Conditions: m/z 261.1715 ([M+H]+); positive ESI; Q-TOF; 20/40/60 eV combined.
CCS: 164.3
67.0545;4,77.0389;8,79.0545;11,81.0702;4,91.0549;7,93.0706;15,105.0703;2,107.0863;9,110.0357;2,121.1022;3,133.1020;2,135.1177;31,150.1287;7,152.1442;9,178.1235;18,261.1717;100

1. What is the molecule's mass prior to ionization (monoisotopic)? 260.1637
2. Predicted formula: C14H20N4O
3. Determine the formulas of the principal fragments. 178.1235 C11H16NO+, 135.1177 C10H15+, 107.0863 C8H11+, 93.0706 C7H9+, 79.0545 C6H7+
4. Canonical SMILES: O=C(Nc1cn[nH]c1)N1CC2CC3CC(C2)CC1C3
